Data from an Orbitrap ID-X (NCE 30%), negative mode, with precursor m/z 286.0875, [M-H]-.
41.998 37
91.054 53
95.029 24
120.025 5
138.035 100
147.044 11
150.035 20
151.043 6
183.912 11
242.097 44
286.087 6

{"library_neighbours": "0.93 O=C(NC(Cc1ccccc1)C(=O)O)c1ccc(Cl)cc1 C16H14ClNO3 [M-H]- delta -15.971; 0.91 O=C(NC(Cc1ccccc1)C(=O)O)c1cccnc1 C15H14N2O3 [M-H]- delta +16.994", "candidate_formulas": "C10H15FN5O2P (+0.1 ppm), C11H14F5NO2 (+1.1 ppm), C16H14FNO3 (-3.5 ppm), C7H16F2N5O3P (-3.9 ppm), C8H16ClF2N5O2 (-4.5 ppm); 20 CHNOPSFCl formulas within 5 ppm", "formula": "C16H14FNO3", "fragments": "242.097 C15H13FNO-, 91.054 C7H7-, 41.998 CNO-", "diagnostic_ions": "41.998 = cyanate", "rdbe": "10", "smiles": "C(c1ccccc1)C(NC(=O)c1ccc(F)cc1)C(=O)O", "name": "2-[(4-fluorophenyl)formamido]-3-phenylpropanoic acid"}
